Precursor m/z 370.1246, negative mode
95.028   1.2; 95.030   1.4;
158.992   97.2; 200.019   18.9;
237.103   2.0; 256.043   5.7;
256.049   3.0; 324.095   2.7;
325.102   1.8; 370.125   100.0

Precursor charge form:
[M-H]-
Exact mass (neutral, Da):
371.1315
Provide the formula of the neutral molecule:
C16H22FN3O4S
Unsaturation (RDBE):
7
Inferred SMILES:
CCN(C)C(=O)CNC(=O)C1CCCN1S(=O)(=O)c1ccc(F)cc1
Instrument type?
Bruker timsTOF Pro 2
Which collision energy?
20 eV
CCS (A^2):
180.1
